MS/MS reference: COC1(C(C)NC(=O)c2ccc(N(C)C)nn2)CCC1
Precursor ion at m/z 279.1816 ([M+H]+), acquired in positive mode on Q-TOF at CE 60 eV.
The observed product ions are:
MZ | 66.034 | 68.049 | 77.038 | 78.034 | 79.042 | 79.054 | 80.037 | 81.045 | 81.070 | 93.045 | 94.065 | 95.061 | 107.048 | 122.060 | 122.071 | 150.066
relative abundance | 10 | 6 | 5 | 6 | 100 | 17 | 16 | 13 | 9 | 53 | 43 | 20 | 10 | 16 | 12 | 7
annotation | C4H4N+ | C4H6N+ | C6H5+ | - | C5H5N+ | C6H7+ | C4H4N2+ | C4H5N2+ | C6H9+ | C5H5N2+ | C6H8N+ | - | C7H7O+ | C7H8NO+ | C6H8N3+ | C7H8N3O+
CCS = 170.0
